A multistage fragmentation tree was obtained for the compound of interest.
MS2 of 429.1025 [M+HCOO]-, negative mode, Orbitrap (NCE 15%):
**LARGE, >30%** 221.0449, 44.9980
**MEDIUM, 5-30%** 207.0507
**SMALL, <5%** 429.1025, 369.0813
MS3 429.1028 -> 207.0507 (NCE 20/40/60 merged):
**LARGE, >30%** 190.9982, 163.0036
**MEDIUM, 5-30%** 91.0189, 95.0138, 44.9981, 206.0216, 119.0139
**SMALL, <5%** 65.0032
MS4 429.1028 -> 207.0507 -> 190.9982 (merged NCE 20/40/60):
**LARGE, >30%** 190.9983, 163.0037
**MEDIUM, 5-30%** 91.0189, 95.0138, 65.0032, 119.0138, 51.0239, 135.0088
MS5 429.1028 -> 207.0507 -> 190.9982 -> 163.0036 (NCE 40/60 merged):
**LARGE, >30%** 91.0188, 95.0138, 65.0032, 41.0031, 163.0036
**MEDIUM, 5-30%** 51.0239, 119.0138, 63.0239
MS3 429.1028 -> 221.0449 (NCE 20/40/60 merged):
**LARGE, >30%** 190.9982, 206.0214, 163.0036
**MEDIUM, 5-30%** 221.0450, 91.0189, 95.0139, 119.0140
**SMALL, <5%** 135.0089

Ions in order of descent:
C18H21O12- -(C7H12O7)-> C11H9O5-
Question: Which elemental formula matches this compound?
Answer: C17H20O10
Question: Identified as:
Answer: 6,7-dimethoxy-8-[(2S,3R,4S,5S,6R)-3,4,5-trihydroxy-6-(hydroxymethyl)oxan-2-yl]oxychromen-2-one
Question: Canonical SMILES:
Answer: COc1cc2ccc(=O)oc2c(OC2OC(CO)C(O)C(O)C2O)c1OC
